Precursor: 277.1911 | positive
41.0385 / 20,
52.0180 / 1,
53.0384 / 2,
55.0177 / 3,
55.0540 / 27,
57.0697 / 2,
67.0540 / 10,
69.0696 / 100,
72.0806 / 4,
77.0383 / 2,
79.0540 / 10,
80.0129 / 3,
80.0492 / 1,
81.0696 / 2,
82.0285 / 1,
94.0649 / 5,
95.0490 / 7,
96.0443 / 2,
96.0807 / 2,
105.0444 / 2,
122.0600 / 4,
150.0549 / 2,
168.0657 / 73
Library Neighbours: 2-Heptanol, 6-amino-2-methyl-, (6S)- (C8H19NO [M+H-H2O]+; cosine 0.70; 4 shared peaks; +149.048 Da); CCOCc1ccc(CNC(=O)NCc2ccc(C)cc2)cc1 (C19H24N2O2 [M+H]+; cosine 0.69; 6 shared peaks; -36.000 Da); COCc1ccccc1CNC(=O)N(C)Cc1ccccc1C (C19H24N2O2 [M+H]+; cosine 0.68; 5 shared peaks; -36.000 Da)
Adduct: [M+H]+
Formula: C16H24N2O2
Fragments: 79.0540 C6H7+, 69.0696 C5H9+, 67.0540 C5H7+, 55.0540 C4H7+, 41.0385 C3H5+
Smiles: CC1CCCCC1CNC(=O)c1noc2c1CCCC2
Instrument: Orbitrap ID-X
Collision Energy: NCE 60%
